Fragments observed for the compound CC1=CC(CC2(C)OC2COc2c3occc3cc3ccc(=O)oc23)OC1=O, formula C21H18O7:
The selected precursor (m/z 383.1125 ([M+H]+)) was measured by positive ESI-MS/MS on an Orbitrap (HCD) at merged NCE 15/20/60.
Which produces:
strong (>30%): 135.080 [C9H11O+] 163.076 [C10H11O2+] 181.086 [C10H13O3+] 203.034 [C11H7O4+] 383.113 [C21H19O7+]
medium (5-30%): 79.054 [C6H7+] 91.054 [C7H7+] 107.085 [C8H11+] 117.070 [C9H9+] 131.049 [C9H7O+] 136.088 [C9H12O+] 145.065 [C10H9O+] 147.044 [C9H7O2+] 157.028 [C10H5O2+] 347.092 [C21H15O5+] 365.102 [C21H17O6+]
